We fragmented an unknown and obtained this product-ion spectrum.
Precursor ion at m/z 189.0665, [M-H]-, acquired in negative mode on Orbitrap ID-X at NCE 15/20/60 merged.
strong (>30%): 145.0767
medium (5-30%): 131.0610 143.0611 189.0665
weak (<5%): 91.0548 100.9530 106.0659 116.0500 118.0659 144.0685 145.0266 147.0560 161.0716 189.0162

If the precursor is [M-H]-, then M = 189.0665 + 1.0073 = 190.0738 Da.
There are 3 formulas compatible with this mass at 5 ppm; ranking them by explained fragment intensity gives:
C10H10N2O2 -2.4 ppm, 97%
C5H11ClN6 +2.1 ppm, 1%
C5H10F4N2O +4.5 ppm, 0%
Flag: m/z 145.0767 has no C5H11ClN6-derived formula; C10H10N2O2 gives C9H9N2-.
The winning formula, C10H10N2O2, shows a -2.4 ppm deviation and RDBE 7.
Main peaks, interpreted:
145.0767 C9H9N2-, loss of carbon dioxide (CO2)
143.0611 C9H7N2-, loss of formic acid (or H2O + CO) (CH2O2)
131.0610 C8H7N2-, loss of C2H2O2
116.0500 C8H6N-, loss of C2H3NO2
Substructure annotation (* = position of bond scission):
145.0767 *Cn1cnc2ccc(C)cc21
143.0611 *Cn1cnc2ccc(C)cc21
131.0610 *n1cnc2ccc(C)cc21
It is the C10H10N2O2 compound drawn as Cc1ccc2ncn(CC(=O)O)c2c1.
